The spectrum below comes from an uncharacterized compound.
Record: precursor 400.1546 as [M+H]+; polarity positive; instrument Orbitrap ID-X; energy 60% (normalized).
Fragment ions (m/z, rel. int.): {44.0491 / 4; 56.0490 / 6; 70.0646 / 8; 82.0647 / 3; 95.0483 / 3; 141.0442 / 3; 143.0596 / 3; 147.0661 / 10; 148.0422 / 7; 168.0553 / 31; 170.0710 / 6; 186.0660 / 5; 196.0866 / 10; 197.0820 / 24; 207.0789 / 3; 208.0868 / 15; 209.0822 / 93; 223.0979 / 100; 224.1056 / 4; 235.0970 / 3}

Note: [M+H]+ assumed; M = 400.1546 - 1.0073 = 399.1473 Da.
Formula: C18H21N7O2S, -1.1 ppm, RDBE 12 (one of 61 candidates at 5 ppm).
Can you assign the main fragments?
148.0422 C5H10NO2S+, loss of C13H12N6
70.0646 C4H8N+, loss of C14H14N6O2S
56.0490 C3H6N+, loss of C15H16N6O2S
44.0491 C2H6N+, loss of C16H16N6O2S
Each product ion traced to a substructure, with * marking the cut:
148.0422 *CN(C)S(=O)(=O)C1CC1
70.0646 *CC1CN(*)C1
56.0490 *C1CN(*)C1
Which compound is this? N-methyl-N-[(1-{3-phenyl-3H-[1,2,3]triazolo[4,5-d]pyrimidin-7-yl}azetidin-3-yl)methyl]cyclopropanesulfonamide, C18H21N7O2S, SMILES CN(CC1CN(c2ncnc3c2nnn3-c2ccccc2)C1)S(=O)(=O)C1CC1.
